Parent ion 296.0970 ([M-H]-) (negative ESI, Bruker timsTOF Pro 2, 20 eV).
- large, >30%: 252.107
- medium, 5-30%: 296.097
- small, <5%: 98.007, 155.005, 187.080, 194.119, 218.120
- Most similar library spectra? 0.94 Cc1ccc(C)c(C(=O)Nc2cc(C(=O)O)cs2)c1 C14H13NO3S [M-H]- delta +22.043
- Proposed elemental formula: C14H19NO4S
- Fragment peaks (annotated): 252.107 C13H18NO2S-
- Which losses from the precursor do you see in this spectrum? CO2 (carbon dioxide) to 252.107
- Key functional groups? carboxylic acid; amide; thiophene
- Translate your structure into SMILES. CC1CCCCC1OCC(=O)Nc1cc(C(=O)O)cs1
